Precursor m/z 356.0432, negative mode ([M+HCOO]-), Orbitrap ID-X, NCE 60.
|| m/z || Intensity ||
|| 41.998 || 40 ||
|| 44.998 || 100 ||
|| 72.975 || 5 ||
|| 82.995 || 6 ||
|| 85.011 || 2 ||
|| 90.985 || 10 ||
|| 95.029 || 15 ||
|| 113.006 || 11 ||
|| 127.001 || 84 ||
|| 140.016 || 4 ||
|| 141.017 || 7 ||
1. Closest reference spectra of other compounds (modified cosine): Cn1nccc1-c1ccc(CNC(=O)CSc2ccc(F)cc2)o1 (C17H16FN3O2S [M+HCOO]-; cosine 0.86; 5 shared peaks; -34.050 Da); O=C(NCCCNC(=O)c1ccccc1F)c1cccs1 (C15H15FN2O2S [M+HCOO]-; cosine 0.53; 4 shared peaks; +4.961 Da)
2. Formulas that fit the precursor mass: C14H14FNO2S2 (0.0 ppm), C12H8F3N5S (-0.8 ppm), C9H6F5N5O2 (+2.7 ppm), C17H13NOS2 (+3.7 ppm); 37 CHNOPSFCl formulas within 5 ppm
3. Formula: C14H14FNO2S2
4. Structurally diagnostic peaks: 41.998 = cyanate
5. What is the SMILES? O=C(CSc1ccc(F)cc1)NCC(O)c1ccsc1
